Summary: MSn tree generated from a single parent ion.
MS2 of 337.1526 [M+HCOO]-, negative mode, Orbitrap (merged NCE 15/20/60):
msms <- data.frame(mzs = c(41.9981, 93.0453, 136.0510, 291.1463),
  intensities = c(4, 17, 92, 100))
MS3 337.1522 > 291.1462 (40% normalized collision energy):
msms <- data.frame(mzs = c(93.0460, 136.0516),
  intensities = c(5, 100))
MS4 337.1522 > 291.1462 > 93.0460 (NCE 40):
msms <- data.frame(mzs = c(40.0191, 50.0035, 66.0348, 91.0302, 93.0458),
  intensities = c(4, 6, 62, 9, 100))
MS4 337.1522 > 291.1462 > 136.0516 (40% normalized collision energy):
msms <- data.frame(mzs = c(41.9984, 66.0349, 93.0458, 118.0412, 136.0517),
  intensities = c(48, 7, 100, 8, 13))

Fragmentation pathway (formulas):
C15H21N4O5- -(CH2O2)-> C14H19N4O3- -(C9H14N2O3)-> C5H5N2-
C15H21N4O5- -(CH2O2)-> C14H19N4O3- -(C8H13NO2)-> C6H6N3O-
1. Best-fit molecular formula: C14H20N4O3
2. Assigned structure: CC1(C)CC(NC(=O)Nc2ccc(C(N)=O)nc2)CCO1
